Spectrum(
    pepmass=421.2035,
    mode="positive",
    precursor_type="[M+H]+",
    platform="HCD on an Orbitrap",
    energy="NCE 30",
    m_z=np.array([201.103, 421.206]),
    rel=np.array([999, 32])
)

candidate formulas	C24H25FN4O2 (+0.2 ppm), C17H35Cl2FN2O4 (+1.0 ppm), C21H29ClF4N2 (+1.6 ppm); 68 CHNOPSFCl formulas within 5 ppm
formula	C24H25FN4O2
rdbe	14
class	Organoheterocyclic compounds > Pyridopyrimidines
name	Ocaperidone
smiles	Cc1nc2c(C)cccn2c(=O)c1CCN1CCC(c2noc3cc(F)ccc23)CC1
